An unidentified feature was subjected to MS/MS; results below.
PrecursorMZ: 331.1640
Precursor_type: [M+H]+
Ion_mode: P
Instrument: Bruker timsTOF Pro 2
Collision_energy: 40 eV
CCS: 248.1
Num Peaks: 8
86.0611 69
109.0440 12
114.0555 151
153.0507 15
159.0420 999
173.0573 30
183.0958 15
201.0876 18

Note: [M+H]+ assumed; M = 331.1640 - 1.0073 = 330.1567 Da.
Within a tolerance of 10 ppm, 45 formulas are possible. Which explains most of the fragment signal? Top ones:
C16H21F3N2O2 +3.7 ppm, 100%
C15H23FN2O5 -7.2 ppm, 100%
C13H22N4O6 +8.4 ppm, 99%
NOTE: C16H21F3N2O2 and C15H23FN2O5 tie on coverage -> reporting C16H21F3N2O2 (+3.7 ppm, RDBE 6)
Proposed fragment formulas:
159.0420 C8H6F3+, loss of C8H16N2O2
114.0555 C5H8NO2+, loss of C11H14F3N
86.0611 C4H8NO+, loss of C12H14F3NO
Interpreted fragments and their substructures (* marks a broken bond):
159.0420 *C(*)c1cccc(C(F)(F)F)c1
114.0555 *C(=O)C(C)CC(N)=O
86.0611 *C(C)CC(N)=O
We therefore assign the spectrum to c1(C(NC(=O)C(C)CC(N)=O)C(C)C)cccc(C(F)(F)F)c1, a compound of formula C16H21F3N2O2.
